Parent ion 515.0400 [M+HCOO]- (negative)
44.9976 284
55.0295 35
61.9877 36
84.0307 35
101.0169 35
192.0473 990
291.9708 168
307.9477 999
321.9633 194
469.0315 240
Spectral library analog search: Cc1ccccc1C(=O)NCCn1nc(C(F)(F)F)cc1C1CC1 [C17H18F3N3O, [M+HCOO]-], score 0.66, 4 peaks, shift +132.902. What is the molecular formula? C21H19BrN4O2S. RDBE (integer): 14. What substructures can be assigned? amide; thioether; benzene ring; furan; aryl bromide. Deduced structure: CC(NC(=O)CSc1nnc(-c2cc3cc(Br)ccc3o2)n1C)c1ccccc1. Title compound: 2-{[5-(5-bromo-1-benzofuran-2-yl)-4-methyl-4H-1,2,4-triazol-3-yl]sulfanyl}-N-(1-phenylethyl)acetamide. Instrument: Orbitrap ID-X. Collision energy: NCE 20.
